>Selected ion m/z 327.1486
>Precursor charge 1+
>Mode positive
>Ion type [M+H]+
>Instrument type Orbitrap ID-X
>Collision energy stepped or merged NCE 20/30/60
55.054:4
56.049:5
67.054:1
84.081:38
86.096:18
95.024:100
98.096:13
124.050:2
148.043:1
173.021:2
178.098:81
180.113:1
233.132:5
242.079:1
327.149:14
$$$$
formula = C14H22N4O3S
groups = amide; sulfonamide; piperidine; pyrazole
smiles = O=C(c1cn[nH]c1)N1CCC(S(=O)(=O)N2CCCCC2)CC1
